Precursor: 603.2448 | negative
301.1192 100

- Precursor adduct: [2M-H]-
- What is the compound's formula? C16H18N2O4
- Instrument: Bruker timsTOF Pro 2
- Collision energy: 20 eV
- CCS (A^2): 234.8
